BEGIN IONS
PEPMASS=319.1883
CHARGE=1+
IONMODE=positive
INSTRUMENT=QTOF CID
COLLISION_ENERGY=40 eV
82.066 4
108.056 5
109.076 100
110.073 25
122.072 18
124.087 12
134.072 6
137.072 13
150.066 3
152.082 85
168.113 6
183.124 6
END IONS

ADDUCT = [M+H]+
FORMULA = C15H22N6O2
SMILES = Cc1cc(C)n(CC(=O)N(C)CC2OCCC2c2ncn[nH]2)n1
